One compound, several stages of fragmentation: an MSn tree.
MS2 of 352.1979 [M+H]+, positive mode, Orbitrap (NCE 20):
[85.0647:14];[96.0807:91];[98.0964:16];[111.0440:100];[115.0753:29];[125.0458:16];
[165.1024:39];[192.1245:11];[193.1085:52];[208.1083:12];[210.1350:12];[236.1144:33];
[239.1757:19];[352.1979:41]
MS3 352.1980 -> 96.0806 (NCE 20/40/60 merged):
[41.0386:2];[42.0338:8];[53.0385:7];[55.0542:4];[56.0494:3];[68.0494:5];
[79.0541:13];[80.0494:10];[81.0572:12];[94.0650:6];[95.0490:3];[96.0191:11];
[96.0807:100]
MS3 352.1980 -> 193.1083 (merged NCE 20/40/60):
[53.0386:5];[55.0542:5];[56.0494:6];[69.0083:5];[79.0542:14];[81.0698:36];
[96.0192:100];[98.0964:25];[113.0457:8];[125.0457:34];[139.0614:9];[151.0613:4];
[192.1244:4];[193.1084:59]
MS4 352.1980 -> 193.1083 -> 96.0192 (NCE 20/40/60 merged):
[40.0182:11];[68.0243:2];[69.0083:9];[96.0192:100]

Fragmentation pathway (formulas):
C16H26N5O4+ -(C10H16N4O4)-> C6H10N+
C16H26N5O4+ -(C7H13NO3)-> C9H13N4O+ -(C6H11N)-> C3H2N3O+
Formula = C16H25N5O4
Smiles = COC1(C(=O)NC2CCN(C(=O)c3cn[nH]n3)C(C)C2)CCCOC1
